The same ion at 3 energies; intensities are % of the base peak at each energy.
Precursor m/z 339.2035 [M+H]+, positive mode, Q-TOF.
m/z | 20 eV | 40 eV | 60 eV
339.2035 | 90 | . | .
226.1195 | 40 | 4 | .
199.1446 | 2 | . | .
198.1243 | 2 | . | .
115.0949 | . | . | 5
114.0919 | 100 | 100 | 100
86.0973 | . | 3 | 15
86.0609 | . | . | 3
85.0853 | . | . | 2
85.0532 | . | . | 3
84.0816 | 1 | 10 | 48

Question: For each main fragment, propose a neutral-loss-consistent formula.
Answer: 226.1195 C10H16N3O3+; 114.0919 C6H12NO+; 86.0973 C5H12N+; 84.0816 C5H10N+
Question: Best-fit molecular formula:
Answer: C16H26N4O4
Question: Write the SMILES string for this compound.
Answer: CCN1CCOCC1C(=O)N1CC(OCc2nnc(C(C)C)o2)C1
Question: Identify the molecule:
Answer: 4-ethyl-3-(3-{[5-(propan-2-yl)-1,3,4-oxadiazol-2-yl]methoxy}azetidine-1-carbonyl)morpholine
